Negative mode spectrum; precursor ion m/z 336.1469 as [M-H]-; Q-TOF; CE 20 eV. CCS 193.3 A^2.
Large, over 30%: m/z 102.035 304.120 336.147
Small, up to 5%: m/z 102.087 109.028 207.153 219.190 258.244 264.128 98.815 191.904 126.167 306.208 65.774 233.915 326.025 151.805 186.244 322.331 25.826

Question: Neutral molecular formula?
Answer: C18H19N5O2
Question: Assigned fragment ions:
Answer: 304.120 C17H14N5O-, 264.128 C15H14N5-, 109.028 C6H5O2-, 102.035 C7H4N-
Question: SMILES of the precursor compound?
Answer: COC1CC(CNC(=O)c2ccc(C#N)cc2)N(c2ccncn2)C1
